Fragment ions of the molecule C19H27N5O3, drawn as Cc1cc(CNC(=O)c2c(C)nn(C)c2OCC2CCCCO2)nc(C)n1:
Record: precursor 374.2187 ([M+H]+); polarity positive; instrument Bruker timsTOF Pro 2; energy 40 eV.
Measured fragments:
79.0549(11.4%)
81.0707(13.2%)
97.0652(91.2%)
99.0808(8.1%)
113.0712(11.9%)
125.0721(6.2%)
136.0876(6.8%)
137.0958(9.9%)
139.0507(17.1%)
141.0664(100.0%)
181.0975(11.7%)
209.1296(13.6%)
CCS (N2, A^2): 195.6
